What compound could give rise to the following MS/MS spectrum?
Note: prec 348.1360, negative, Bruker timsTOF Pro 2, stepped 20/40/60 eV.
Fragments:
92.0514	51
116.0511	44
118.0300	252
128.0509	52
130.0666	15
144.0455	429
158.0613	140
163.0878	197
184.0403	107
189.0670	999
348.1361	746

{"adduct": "[M-H]-", "formula": "C20H19N3O3", "smiles": "CCNC(=O)c1cccc(NC(=O)Cn2c(=O)ccc3ccccc32)c1"}
